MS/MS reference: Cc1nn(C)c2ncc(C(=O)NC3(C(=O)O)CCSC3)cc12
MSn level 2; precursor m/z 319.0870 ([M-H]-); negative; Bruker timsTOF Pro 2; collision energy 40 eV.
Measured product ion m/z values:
strong (>30%): 146.0725 [C8H8N3-] 229.1095 [C12H13N4O-] 188.0828
medium (5-30%): 214.0862
weak (<5%): 160.0883
Ion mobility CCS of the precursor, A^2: 180.8
